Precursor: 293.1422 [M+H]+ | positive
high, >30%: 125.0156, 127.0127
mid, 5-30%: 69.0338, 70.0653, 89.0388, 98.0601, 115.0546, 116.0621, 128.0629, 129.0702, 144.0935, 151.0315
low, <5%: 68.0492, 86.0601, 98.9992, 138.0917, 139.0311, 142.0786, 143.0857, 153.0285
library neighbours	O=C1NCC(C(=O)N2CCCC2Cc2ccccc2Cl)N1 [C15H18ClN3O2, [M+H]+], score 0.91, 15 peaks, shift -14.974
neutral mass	292.1342
formula	C16H21ClN2O
diagnostic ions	125.0156 = chlorobenzyl; 70.0653 = pyrrolinium (proline/pyrrolidine immonium)
smiles	O=C(C1CCNC1)N1CCCC1Cc1ccccc1Cl
instrument	Bruker timsTOF Pro 2
collision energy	60 eV
ccs	164.7
